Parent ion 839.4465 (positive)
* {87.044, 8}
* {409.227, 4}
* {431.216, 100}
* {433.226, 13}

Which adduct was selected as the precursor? [2M+Na]+. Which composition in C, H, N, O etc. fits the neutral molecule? C22H28N6O2. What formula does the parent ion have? C44H56N12NaO4+. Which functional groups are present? amide, pyridine, piperidine. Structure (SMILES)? Cc1ccc(N2CCCC(NC(=O)C(=O)N3CCC(c4ccncc4)CC3)C2)nn1. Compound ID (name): N-[1-(6-methylpyridazin-3-yl)piperidin-3-yl]-2-oxo-2-[4-(pyridin-4-yl)piperidin-1-yl]acetamide. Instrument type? Bruker timsTOF Pro 2. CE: 60 eV. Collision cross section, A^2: 277.9.
